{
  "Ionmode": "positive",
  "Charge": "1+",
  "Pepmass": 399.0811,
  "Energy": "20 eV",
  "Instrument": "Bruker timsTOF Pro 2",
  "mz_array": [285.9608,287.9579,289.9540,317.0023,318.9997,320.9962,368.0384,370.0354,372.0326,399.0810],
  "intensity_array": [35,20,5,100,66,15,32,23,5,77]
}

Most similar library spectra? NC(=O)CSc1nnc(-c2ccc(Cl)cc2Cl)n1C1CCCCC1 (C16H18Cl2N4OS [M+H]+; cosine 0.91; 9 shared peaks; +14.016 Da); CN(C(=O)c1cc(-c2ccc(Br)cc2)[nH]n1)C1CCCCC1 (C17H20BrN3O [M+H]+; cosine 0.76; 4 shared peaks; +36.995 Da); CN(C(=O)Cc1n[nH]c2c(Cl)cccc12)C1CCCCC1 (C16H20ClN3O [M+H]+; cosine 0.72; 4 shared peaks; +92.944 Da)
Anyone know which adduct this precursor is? [M+H]+
What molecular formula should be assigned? C17H20Cl2N4OS
What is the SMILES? CNC(=O)CSc1nnc(-c2ccc(Cl)cc2Cl)n1C1CCCCC1
